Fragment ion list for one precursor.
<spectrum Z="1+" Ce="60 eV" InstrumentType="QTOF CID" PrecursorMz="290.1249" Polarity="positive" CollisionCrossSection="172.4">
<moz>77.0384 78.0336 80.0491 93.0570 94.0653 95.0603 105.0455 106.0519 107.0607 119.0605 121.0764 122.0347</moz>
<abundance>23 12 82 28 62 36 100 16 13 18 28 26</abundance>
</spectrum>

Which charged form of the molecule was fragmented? [M+H]+
Can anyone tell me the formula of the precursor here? C13H16N5O3+
From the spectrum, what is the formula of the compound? C13H15N5O3
Total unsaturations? 9
Which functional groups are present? carboxylic acid; amide; pyrazole
Structure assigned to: 2-[4-(4-cyclopropyl-1-methyl-1H-pyrazole-5-amido)-1H-pyrazol-1-yl]acetic acid
In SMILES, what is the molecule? Cn1ncc(C2CC2)c1C(=O)Nc1cnn(CC(=O)O)c1
